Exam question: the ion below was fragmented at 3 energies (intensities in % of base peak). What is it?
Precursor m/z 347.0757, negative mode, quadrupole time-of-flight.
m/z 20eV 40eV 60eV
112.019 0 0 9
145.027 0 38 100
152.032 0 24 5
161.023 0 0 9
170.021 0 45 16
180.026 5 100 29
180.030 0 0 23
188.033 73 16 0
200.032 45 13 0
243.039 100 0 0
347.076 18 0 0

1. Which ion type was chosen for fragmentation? [M-H]-
2. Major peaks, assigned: 200.032 C9H5F3NO-, 188.033 C8H5F3NO-, 180.026 C9H4F2NO-, 170.021 C8H3F3N-, 145.027 C7H4F3-
3. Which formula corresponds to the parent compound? C16H11F3N4O2
4. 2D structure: O=C(NCc1nc(-c2ccccn2)no1)c1cccc(C(F)(F)F)c1
